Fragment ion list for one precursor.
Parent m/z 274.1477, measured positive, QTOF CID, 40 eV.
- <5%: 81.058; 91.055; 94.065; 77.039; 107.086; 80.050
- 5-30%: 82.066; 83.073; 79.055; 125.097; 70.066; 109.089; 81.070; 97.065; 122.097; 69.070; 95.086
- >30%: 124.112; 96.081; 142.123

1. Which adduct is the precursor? [M+H]+
2. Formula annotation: C13H23NO3S
3. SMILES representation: O=S(=O)(CC1CCC1)N1CCCC1C1CCCO1
4. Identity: 1-cyclobutylmethanesulfonyl-2-(oxolan-2-yl)pyrrolidine
